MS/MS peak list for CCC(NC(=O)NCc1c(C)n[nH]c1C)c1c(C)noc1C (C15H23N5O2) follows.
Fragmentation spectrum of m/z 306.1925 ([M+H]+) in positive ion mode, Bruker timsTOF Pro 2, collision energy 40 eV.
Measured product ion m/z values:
ion 81.058: 3 [C5H7N+]
ion 95.074: 3 [C6H9N+]
ion 96.082: 13 [C6H10N+]
ion 97.077: 26 [C5H9N2+]
ion 109.077: 100 [C6H9N2+]
ion 138.092: 14 [C8H12NO+]
ion 152.083: 23 [C7H10N3O+]
ion 181.098: 9 [C9H13N2O2+]
Ion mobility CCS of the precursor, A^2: 168.0
